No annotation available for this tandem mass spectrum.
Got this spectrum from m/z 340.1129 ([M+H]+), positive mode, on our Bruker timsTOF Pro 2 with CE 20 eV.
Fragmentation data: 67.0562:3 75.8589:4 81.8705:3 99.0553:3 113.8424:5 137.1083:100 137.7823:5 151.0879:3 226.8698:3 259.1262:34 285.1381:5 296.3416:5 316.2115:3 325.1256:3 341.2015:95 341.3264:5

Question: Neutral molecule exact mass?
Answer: 339.1053
Question: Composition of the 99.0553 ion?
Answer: C4H7N2O+
Question: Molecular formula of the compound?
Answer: C15H18FN3O3S
Question: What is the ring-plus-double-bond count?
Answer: 8
Question: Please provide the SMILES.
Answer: CC1(C)NC(=O)CCC1NS(=O)(=O)Cc1ccc(F)cc1C#N
